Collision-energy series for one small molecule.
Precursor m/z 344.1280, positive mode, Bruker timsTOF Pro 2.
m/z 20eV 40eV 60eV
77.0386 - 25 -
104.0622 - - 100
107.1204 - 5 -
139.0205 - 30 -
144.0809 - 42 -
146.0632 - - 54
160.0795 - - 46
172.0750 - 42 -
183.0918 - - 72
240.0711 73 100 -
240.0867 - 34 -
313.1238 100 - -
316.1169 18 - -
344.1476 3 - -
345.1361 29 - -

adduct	[M+Na]+
fragments	240.0867 C10H11N5NaO+; 139.0205 C5H4F2NNa+; 77.0386 C6H5+
formula	C15H17F2N5O
smiles	c1cccc(-c2nnnn2CC(=O)N2CC(C)(CC(F)F)C2)c1
